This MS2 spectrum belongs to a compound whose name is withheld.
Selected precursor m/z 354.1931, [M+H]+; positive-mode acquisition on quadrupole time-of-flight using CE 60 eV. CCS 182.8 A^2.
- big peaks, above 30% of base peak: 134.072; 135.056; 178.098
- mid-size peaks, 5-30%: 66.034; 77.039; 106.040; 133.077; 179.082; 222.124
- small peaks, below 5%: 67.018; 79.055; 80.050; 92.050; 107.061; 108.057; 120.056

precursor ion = C19H24N5O2+
fragments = 178.098 C9H12N3O+; 135.056 C7H7N2O+; 134.072 C7H8N3+
diagnostic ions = 77.039 = phenyl
formula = C19H23N5O2
rdbe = 11
smiles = O1C(C)Cc2c(C(=O)NCCn3c(C)nc4ccccc43)n[nH]c2C1C
